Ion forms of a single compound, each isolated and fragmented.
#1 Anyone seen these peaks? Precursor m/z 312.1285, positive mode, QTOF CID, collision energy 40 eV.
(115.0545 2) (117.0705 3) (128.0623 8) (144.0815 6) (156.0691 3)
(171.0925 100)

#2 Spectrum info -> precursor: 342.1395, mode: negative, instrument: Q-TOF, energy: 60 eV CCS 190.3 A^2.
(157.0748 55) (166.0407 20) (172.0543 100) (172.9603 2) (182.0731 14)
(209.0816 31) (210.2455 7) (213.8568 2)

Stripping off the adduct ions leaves 343.1474 from 312.1285 as [M+H-CH3OH]+, 343.1468 from 342.1395 as [M-H]-.
Which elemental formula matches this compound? C17H21N5OS
Annotate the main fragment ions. from the [M+H-CH3OH]+ precursor, 171.0925 C11H11N2+, 156.0691 C10H8N2+
Which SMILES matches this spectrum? COC(C)(C)c1nsc(NCc2ccc(-n3cccn3)cc2C)n1
